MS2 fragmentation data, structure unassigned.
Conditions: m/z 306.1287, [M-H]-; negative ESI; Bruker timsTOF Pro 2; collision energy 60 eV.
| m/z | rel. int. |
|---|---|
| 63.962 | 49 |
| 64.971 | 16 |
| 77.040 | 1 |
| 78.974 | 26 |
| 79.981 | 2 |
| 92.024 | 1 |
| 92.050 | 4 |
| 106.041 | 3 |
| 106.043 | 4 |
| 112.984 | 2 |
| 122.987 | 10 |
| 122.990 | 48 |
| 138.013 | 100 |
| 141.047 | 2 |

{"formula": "C15H21N3O2S", "smiles": "c1ccc(S(=O)(=O)NCc2cnn(C)c2)c(C(C)(C)C)c1"}
